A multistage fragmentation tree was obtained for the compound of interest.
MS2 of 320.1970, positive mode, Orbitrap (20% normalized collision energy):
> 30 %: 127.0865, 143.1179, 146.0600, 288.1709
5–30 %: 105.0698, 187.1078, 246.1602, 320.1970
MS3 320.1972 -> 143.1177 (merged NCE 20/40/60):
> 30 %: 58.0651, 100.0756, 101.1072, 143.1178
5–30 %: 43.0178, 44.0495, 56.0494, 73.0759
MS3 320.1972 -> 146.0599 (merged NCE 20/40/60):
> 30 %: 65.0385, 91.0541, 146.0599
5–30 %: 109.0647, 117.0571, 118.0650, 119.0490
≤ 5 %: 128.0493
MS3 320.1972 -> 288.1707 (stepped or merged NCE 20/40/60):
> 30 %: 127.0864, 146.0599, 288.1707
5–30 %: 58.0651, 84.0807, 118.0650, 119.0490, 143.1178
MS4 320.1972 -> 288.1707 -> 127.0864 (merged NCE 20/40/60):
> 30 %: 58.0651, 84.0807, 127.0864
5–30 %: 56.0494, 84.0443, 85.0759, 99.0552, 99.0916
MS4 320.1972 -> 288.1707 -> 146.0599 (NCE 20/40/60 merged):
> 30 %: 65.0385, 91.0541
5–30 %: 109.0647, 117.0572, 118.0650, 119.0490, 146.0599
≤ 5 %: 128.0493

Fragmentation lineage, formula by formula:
C17H26N3O3+ -(C10H11NO2)-> C7H15N2O+
C17H26N3O3+ -(C8H18N2O2)-> C9H8NO+
C17H26N3O3+ -(CH4O)-> C16H22N3O2+ -(C10H11NO)-> C6H11N2O+
C17H26N3O3+ -(CH4O)-> C16H22N3O2+ -(C7H14N2O)-> C9H8NO+
Q: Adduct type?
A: [M+H]+
Q: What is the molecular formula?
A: C17H25N3O3
Q: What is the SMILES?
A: COCc1ccccc1CNC(=O)N1CCCN(C(C)=O)CC1
